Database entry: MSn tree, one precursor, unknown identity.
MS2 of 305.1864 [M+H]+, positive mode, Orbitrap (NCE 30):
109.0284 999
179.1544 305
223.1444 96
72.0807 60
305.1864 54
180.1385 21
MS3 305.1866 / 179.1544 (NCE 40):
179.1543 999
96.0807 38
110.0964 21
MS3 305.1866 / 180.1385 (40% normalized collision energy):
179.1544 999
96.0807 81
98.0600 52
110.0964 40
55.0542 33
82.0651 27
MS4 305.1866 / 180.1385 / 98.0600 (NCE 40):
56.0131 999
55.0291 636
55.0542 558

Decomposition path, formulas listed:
C17H25N2O3+, minus C6H6O3 gives C11H19N2+
C17H25N2O3+, minus C6H7NO2 gives C11H18NO+, minus C6H10 gives C5H8NO+
Formula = C17H24N2O3
Smiles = Cc1occc1C(=O)N1CCC(CC(=O)N2CCCC2)CC1
